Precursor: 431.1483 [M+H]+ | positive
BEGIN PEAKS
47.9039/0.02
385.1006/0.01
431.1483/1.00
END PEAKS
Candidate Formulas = C16H28FO10P (+1.4 ppm), C26H22O6 (-1.4 ppm), C9H23ClF4N10OS (+2.0 ppm), C17H24F2N6OS2 (-2.5 ppm), C15H27FN2O9S (-2.6 ppm); 113 CHNOPSFCl formulas within 5 ppm
Formula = C26H22O6
Instrument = Orbitrap ID-X
Collision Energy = 20% (normalized)
